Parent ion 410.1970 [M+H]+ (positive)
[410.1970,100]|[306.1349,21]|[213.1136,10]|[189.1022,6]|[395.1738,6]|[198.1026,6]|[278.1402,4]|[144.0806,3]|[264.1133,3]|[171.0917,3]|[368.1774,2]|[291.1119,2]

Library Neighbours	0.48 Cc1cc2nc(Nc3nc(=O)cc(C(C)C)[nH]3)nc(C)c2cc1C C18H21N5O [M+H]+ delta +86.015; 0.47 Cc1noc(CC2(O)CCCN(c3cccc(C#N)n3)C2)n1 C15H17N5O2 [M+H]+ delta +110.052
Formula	C25H23N5O
Fragments	395.1738 C24H21N5O+; 306.1349 C17H16N5O+; 198.1026 C12H12N3+
Rdbe	17
Smiles	CCc1ccc2nc(Nc3ncc4c(n3)CC(c3ccccc3)CC4=O)nc(C)c2c1
Instrument	Orbitrap ID-X
Collision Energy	stepped or merged NCE 15/20/60/75
